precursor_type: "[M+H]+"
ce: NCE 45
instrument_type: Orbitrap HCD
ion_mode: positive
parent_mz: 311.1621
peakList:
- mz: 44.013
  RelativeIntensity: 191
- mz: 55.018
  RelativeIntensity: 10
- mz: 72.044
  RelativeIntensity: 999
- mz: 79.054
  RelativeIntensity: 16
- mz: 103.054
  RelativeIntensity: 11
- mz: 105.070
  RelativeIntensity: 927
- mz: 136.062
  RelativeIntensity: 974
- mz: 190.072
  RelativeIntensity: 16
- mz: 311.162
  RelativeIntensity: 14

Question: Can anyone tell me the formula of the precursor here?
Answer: C16H19N6O+
Question: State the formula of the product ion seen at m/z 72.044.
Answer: C3H6NO+
Question: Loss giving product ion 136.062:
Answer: C11H13NO
Question: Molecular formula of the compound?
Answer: C16H18N6O
Question: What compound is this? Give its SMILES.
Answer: CC(NC(=O)CCn1cnc2c(N)ncnc21)c1ccccc1
